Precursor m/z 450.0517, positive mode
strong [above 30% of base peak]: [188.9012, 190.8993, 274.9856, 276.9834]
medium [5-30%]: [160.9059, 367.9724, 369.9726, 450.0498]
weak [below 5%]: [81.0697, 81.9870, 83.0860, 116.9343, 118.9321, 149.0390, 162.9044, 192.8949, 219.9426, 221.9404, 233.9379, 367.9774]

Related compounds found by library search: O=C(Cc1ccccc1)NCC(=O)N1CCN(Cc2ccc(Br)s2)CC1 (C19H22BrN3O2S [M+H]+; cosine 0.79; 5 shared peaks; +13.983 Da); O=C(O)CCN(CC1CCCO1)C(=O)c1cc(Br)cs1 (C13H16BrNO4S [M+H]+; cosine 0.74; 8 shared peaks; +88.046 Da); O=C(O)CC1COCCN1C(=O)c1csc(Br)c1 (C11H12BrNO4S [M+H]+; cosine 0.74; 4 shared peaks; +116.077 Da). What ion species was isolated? [M+H]+. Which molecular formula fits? C16H24BrN3O3S2. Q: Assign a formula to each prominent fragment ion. 367.9724 C10H15BrN3O3S2+; 274.9856 C9H12BrN2OS+; 188.9012 C5H2BrOS+; 160.9059 C4H2BrS+. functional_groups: amide, sulfonamide, piperazine, thiophene, aryl bromide. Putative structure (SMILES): CN(C1CCCCC1)S(=O)(=O)N1CCN(C(=O)c2ccc(Br)s2)CC1. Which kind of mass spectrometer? Bruker timsTOF Pro 2. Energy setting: stepped 20/40/60 eV. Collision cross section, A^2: 195.0.
